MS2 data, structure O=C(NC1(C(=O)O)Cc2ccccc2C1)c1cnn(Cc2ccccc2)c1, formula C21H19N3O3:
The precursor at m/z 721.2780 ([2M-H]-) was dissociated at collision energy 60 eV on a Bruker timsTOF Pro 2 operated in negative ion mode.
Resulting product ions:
360.135 <100> "C21H18N3O3-"
316.146 <95> "C20H18N3O-"
200.083 <66> "C11H10N3O-"
159.045 <62> "C10H7O2-"
115.056 <50> "C9H7-"
314.131 <35> "C20H16N3O-"
157.077 <35> "C10H9N2-"
299.120 <24> "C20H15N2O-"
158.062 <9> "C10H8NO-"
298.133 <7> "C20H16N3-"
224.085 <5> "C13H10N3O-"
173.072 <5>
131.064 <3>
130.065 <2> "C9H8N-"
